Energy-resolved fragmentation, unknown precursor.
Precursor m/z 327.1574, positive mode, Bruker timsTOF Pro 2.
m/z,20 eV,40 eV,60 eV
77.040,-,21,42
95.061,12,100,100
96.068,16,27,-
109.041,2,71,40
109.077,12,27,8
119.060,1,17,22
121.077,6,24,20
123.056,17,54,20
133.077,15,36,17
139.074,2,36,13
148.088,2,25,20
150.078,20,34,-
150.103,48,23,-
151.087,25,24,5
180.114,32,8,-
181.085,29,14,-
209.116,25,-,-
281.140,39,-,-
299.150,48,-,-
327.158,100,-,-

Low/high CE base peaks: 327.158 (C16H19N6O2+) / 95.061 (C5H7N2+).
1. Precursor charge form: [M+H]+
2. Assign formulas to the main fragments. 180.114 C9H14N3O+, 151.087 C8H11N2O+, 150.103 C8H12N3+, 148.088 C8H10N3+, 133.077 C8H9N2+, 123.056 C6H7N2O+, 121.077 C7H9N2+, 119.060 C7H7N2+
3. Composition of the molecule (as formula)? C16H18N6O2
4. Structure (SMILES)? Cn1nccc1C1OCCC1NC(=O)Cn1nnc2ccccc21
